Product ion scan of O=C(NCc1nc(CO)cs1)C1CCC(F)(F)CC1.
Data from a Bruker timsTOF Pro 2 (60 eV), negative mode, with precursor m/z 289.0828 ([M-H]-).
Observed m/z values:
Intense (> 30 %): 83.9914 [C3H2NS-] 95.9923. Moderate (5–30 %): 114.0049 158.0576 196.0297 [C8H8N2O2S-].
CCS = 166.1
